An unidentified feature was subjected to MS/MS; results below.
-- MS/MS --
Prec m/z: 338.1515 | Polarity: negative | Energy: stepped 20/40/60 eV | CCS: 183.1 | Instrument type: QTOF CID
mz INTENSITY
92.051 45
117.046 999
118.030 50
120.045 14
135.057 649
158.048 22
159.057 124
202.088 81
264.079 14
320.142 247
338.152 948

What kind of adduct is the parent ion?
[M-H]-
Formula:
C19H21N3O3
Can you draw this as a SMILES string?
CCC1CN(CC(=O)Nc2ccccc2C(N)=O)c2ccccc2O1
